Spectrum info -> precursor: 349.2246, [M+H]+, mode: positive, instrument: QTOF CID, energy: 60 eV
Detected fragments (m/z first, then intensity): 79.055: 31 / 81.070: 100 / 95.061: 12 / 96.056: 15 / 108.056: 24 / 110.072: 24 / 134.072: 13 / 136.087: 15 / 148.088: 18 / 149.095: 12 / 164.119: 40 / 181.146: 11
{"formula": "C18H28N4O3", "smiles": "n1(C)nccc1N1CCCC(NC(=O)C2CCC(C(=O)OC)CC2)C1"}
